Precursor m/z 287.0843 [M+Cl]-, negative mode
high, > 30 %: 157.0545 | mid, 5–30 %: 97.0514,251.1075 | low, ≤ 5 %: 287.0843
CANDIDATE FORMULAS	C12H17ClN4 (+2.9 ppm), C10H16N6S (-3.2 ppm), C12H19F3S (-4.2 ppm), C12H16F4O (+4.6 ppm); 10 CHNOPSFCl formulas within 5 ppm
FORMULA	C10H16N6S
FRAGMENTS	251.1075 C10H15N6S-, 97.0514 C3H5N4-
CLASS	Imidazoles
NAME	cimetidine
SMILES	CN=C(NC#N)NCCSCc1nc[nH]c1C
INSTRUMENT	Orbitrap ID-X
COLLISION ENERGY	15% (normalized)
